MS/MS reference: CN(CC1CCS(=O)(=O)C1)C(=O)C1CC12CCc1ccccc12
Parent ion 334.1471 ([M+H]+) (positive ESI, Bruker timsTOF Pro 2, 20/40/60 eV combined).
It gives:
    115.0542 = 0.12 C9H7+
    127.0546 = 0.11 C10H7+
    128.0621 = 0.50 C10H8+
    143.0857 = 0.35 C11H11+
    152.0625 = 0.11 C12H8+
    153.0699 = 0.35 C12H9+
    171.0810 = 1.00 C12H11O+
    334.1469 = 0.21 C18H24NO3S+
CCS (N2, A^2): 183.4
